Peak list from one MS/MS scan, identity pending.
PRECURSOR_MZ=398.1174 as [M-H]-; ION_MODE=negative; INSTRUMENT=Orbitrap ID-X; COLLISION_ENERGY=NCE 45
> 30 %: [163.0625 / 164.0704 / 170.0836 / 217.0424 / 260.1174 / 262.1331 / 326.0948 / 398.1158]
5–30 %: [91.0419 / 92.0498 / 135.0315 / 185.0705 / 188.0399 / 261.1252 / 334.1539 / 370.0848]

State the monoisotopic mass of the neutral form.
399.1253
Which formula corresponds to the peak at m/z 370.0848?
C18H16N3O4S-
Predicted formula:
C20H21N3O4S
What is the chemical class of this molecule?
Azoles / Pyrazoles
What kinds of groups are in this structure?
ester, aniline nitrogen, sulfonamide, benzene ring, pyrazole
SMILES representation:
CCOC(=O)c1cccc(NS(=O)(=O)c2cc(-c3cc(C)[nH]n3)ccc2C)c1
Which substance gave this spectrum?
ETHYL 3-[2-METHYL-5-(3-METHYL-1H-PYRAZOL-5-YL)BENZENESULFONAMIDO]BENZOATE
